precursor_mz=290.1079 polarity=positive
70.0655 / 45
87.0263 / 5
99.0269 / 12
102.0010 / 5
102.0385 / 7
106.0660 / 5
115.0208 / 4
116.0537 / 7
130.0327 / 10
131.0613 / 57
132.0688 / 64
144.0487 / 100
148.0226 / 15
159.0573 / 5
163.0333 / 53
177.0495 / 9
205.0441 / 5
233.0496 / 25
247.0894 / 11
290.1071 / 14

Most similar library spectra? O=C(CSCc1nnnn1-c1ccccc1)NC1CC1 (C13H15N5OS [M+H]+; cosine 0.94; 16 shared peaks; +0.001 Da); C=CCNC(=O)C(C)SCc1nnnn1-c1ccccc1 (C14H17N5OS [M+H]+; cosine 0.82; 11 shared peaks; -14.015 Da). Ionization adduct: [M+H]+. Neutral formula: C13H15N5OS. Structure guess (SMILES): c1ccccc1-n1nnnc1CSCC(=O)NCC=C. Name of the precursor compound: 2-{[(1-phenyl-1H-1,2,3,4-tetrazol-5-yl)methyl]sulfanyl}-N-(prop-2-en-1-yl)acetamide. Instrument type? Bruker timsTOF Pro 2. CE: 20 eV. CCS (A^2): 166.7.
